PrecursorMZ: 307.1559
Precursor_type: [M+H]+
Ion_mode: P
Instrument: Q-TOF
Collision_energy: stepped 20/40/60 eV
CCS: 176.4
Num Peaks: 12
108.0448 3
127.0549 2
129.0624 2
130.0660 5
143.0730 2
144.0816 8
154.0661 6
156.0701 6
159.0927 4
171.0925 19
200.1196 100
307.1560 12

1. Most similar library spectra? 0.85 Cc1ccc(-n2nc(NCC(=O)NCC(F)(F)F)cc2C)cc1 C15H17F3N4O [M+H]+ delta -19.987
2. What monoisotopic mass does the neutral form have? 306.1481
3. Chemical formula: C18H18N4O
4. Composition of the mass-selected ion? C18H19N4O+
5. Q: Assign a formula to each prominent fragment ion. 200.1196 C12H14N3+, 171.0925 C11H11N2+, 159.0927 C10H11N2+, 156.0701 C10H8N2+, 154.0661 C11H8N+
6. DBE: 12
7. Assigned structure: Cc1cc[nH]c1C(=O)N1CCc2c(cnn2-c2ccccc2)C1
